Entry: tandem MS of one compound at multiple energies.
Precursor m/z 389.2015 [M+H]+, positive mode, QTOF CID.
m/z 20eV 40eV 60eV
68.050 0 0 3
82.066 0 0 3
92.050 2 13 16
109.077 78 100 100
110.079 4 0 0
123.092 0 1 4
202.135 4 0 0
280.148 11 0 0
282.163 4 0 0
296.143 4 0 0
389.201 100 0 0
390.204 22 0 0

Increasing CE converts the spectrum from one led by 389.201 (C20H29N4O2S+) to one led by 109.077 (C6H9N2+).
Key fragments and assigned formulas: 280.148 C14H22N3OS+; 109.077 C6H9N2+; 92.050 C6H6N+
From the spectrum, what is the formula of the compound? C20H28N4O2S
Identify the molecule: 4-[(1,5-dimethyl-1H-pyrazol-4-yl)methyl]-9-(phenylimino)-1-oxa-9lambda6-thia-4-azaspiro[5.5]undecan-9-one
Assigned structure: Cc1c(CN2CCOC3(CCS(=O)(=Nc4ccccc4)CC3)C2)cnn1C
